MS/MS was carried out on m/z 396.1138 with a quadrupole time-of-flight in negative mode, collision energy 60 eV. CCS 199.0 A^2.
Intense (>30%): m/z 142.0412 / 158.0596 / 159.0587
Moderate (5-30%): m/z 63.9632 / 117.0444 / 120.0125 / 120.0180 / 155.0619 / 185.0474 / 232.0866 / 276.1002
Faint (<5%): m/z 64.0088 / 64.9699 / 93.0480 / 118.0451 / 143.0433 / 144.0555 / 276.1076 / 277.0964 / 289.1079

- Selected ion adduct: [M-H]-
- Monoisotopic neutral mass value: 397.1209
- Formula, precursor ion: C19H18N5O3S-
- Interpreted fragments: 185.0474 C9H5N4O-, 142.0412 C8H4N3-, 120.0125 C3H6NO2S-
- What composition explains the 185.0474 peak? C9H5N4O-
- If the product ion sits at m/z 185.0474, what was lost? C10H13NO2S
- Give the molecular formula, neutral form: C19H19N5O3S
- Determine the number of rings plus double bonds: 13
- Substructures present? amide; sulfonamide; benzene ring; pyridine; pyrazole
- Putative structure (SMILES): Cc1ccc(S(=O)(=O)NC2CC2)cc1C(=O)Nc1ccn(-c2ccncc2)n1
